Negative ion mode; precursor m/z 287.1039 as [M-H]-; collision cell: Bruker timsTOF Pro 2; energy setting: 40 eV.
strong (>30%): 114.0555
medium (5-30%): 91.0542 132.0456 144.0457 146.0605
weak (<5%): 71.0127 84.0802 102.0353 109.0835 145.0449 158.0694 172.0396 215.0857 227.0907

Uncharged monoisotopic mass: 288.1110. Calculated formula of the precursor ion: C15H15N2O4-. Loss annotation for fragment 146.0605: C6H7NO3. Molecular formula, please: C15H16N2O4. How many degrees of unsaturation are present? 9. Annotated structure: N(C(=O)CN1Cc2ccccc2C1=O)C1CC(C(=O)O)C1.
